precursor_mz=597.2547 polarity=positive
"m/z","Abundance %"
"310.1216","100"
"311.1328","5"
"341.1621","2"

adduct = [2M+Na]+
neutral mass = 287.1322
formula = C17H18FNO2
instrument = Bruker timsTOF Pro 2
collision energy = 40 eV
ccs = 235.2
